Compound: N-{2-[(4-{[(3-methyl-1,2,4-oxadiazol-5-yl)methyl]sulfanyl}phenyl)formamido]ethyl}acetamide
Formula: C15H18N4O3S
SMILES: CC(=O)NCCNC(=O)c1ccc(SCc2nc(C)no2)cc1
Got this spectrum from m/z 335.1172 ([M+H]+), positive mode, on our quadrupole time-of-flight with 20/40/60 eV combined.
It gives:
dominant (30-100%) | 233.039 [C11H9N2O2S+] / 149.006 [C8H5OS+]
intermediate (5-30%) | 135.998 / 121.011 [C7H5S+] / 85.076 [C4H9N2+] / 108.003 [C6H4S+] / 148.022 [C8H6NS+] / 276.082 [C13H14N3O2S+] / 83.024 [C3H3N2O+] / 235.036 / 335.117 [C15H19N4O3S+] / 293.107 [C13H17N4O2S+]
Ion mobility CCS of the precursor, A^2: 183.2
